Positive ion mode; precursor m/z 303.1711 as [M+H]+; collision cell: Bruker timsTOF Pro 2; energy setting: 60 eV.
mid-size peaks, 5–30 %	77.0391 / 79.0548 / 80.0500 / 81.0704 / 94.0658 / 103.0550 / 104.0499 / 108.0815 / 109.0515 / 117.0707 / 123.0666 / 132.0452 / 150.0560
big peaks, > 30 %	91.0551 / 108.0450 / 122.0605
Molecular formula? C17H22N2O3
Which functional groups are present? amide, pyridine
Output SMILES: O=C(CCc1ccc(=O)[nH]c1)NCC12CC1COC21CCC1
